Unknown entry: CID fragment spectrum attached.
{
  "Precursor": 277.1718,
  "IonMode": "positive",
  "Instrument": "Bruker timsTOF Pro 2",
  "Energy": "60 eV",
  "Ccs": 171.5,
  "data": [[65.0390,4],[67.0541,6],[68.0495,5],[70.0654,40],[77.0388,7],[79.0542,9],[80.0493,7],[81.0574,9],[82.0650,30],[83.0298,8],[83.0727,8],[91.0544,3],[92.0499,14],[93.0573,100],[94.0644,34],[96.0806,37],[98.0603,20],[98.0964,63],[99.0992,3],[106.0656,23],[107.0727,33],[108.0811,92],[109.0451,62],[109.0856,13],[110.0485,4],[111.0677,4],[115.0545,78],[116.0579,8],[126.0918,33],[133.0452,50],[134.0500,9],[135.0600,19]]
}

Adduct [M+H]+ -> M = 277.1718 - 1.0073 = 276.1645 Da
13 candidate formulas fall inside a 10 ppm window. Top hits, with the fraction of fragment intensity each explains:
C16H21FN2O +2.7 ppm, 96%
C19H20N2 +6.8 ppm, 72%
C9H18F2N8 +8.2 ppm, 78%
Taking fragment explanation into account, C16H21FN2O ranks highest (+2.7 ppm; RDBE 7).
Top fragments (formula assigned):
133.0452 C9H6F+, loss of C7H16N2O
126.0918 C7H12NO+, loss of C9H10FN
115.0545 C9H7+, loss of C7H15FN2O
109.0451 C7H6F+, loss of C9H16N2O; fluorobenzyl
108.0811 C7H10N+, loss of C9H12FNO
98.0964 C6H12N+, loss of C10H10FNO
96.0806 C6H10N+, loss of C10H12FNO
93.0573 C6H7N+, loss of C10H15FNO
70.0654 C4H8N+, loss of C12H14FNO
Fragmentation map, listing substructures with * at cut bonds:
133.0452 *C1CC1c1cccc(F)c1
126.0918 *C(=O)C1CCN(C)CC1
115.0545 *c1cccc(C2CC2*)c1
109.0451 *C(*)c1cccc(F)c1
Identified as N-[(1R,2S)-2-(3-fluorophenyl)cyclopropyl]-1-methylpiperidine-4-carboxamide (C16H21FN2O); SMILES: CN1CCC(C(=O)NC2CC2c2cccc(F)c2)CC1
The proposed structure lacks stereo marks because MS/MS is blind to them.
